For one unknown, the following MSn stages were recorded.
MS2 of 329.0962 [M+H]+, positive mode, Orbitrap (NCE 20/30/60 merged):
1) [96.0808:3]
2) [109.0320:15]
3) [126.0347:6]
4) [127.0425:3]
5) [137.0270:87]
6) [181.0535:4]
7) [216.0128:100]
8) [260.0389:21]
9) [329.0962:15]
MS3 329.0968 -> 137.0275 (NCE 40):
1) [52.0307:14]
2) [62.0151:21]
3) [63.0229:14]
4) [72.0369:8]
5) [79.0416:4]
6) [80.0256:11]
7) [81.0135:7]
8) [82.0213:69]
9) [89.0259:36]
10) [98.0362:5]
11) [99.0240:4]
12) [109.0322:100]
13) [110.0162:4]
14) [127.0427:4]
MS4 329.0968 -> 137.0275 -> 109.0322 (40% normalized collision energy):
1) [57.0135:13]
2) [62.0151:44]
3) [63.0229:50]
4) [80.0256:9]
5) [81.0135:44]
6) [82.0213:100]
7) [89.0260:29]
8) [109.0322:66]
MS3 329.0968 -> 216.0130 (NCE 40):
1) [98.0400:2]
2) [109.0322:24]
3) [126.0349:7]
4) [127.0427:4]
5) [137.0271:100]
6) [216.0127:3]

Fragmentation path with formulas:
C14H18FN2O4S+ -(C6H11NO)-> C8H7FNO3S+
formula: C14H17FN2O4S
name: N-(2-fluoro-5-{7-oxa-4-azaspiro[2.5]octane-4-carbonyl}phenyl)methanesulfonamide
smiles: CS(=O)(=O)Nc1cc(C(=O)N2CCOCC23CC3)ccc1F
